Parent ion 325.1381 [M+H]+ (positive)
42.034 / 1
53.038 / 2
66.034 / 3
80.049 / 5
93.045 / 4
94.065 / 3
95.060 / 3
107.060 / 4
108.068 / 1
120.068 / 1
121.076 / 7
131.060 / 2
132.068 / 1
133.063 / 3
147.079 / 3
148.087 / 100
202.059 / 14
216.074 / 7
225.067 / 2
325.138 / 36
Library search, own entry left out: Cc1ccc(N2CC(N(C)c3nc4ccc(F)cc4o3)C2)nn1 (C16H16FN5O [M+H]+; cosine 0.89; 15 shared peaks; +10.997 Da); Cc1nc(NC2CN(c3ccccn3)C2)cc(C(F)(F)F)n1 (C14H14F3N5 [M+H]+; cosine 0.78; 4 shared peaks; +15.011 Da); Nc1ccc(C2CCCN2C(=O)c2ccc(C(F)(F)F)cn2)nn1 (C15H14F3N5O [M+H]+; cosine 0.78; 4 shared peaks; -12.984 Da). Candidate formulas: C10H20F4N2O5 (0.0 ppm), C14H15F3N6 (-0.6 ppm), C15H23ClF2O3 (+1.4 ppm), C16H18F6 (-1.4 ppm), C9H21FN8S2 (-2.0 ppm); 23 CHNOPSFCl formulas within 5 ppm. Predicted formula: C14H15F3N6. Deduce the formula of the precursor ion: C14H16F3N6+. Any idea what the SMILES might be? Cc1ccc(N2CC(N(C)c3nccc(C(F)(F)F)n3)C2)nn1. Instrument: Orbitrap ID-X, MSn scans merged into one pseudo-MS2. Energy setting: merged NCE 20/30/40/60.
